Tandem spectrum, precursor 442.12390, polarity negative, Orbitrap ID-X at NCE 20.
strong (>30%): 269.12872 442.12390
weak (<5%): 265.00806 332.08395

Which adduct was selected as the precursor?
[M-H]-
Neutral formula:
C22H22FN3O4S
What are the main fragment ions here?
269.12872 C16H17N2O2-
Structural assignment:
COc1ccc(CN(C(=O)c2cc(S(=O)(=O)Nc3ccccc3F)c[nH]2)C2CC2)cc1
